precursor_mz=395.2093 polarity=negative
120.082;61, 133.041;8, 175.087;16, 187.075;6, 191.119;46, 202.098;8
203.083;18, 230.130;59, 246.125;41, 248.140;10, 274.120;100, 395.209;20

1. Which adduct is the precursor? [M-H]-
2. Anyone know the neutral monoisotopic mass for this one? 396.2161
3. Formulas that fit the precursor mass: C22H28N4O3 (+1.1 ppm), C20H30F2N4S (+1.6 ppm), C19H35ClF2N2S (-3.0 ppm); 61 CHNOPSFCl formulas within 10 ppm
4. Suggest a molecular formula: C22H28N4O3
5. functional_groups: amide, benzene ring, pyridine, morpholine
6. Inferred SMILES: CCc1ccccc1NC(=O)CNC(=O)c1ccc(N2CC(C)OC(C)C2)nc1
7. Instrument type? Bruker timsTOF Pro 2
8. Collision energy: 40 eV
9. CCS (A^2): 211.4
